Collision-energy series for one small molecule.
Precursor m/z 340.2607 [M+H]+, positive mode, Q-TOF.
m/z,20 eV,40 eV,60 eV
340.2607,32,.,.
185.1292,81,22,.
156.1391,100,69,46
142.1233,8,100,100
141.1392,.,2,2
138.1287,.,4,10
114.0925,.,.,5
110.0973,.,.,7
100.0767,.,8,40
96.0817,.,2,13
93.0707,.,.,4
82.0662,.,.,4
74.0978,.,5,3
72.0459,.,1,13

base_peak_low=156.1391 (C9H18NO+); base_peak_high=142.1233 (C8H16NO+)
For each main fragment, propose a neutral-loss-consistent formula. 185.1292 C9H17N2O2+; 156.1391 C9H18NO+; 142.1233 C8H16NO+; 138.1287 C9H16N+; 100.0767 C5H10NO+; 96.0817 C6H10N+; 72.0459 C3H6NO+. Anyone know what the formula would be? C18H33N3O3. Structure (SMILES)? CCN(CC)C(=O)CCCNC(=O)N1CCCC2(CCCCO2)C1.
